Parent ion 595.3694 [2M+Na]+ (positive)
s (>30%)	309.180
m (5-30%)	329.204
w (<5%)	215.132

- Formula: C15H22N6
- Give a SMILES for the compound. CC(C)C1N(c2nccn3nnnc23)CC12CCCCC2
- Identified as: 1-(propan-2-yl)-2-{[1,2,3,4]tetrazolo[1,5-a]pyrazin-8-yl}-2-azaspiro[3.5]nonane
- Instrument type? Bruker timsTOF Pro 2
- Energy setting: 20/40/60 eV combined
- Collision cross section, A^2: 248.7
